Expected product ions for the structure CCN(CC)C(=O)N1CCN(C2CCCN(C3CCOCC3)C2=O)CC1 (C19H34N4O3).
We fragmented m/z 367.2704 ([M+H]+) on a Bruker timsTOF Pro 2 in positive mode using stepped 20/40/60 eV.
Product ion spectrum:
> 30 %	294.182 [C15H24N3O3+] / 367.271 [C19H35N4O3+]
5–30 %	72.044 [C3H6NO+] / 100.076 [C5H10NO+] / 154.123 [C9H16NO+]
≤ 5 %	70.065 [C4H8N+] / 110.097 [C7H12N+] / 143.118 [C7H15N2O+] / 250.155 [C13H20N3O2+] / 252.171 [C13H22N3O2+] / 266.186 [C14H24N3O2+]
CCS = 196.1
